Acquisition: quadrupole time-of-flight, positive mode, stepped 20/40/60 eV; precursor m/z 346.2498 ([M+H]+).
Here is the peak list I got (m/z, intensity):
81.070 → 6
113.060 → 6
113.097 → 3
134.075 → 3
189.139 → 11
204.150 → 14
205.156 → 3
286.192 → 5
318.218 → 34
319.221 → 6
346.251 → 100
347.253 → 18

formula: C20H31N3O2
smiles: COCCC1(C(=O)NCc2ccnc(N3CCCCCC3)c2)CCC1
